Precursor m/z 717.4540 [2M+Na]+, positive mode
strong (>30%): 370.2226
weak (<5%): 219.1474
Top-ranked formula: C18H29N5O2. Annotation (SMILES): CC(=O)N1CCN(C(=O)Nc2ccn(C(C)C)n2)CC12CCCCC2. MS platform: Bruker timsTOF Pro 2. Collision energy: 40 eV. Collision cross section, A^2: 264.0.
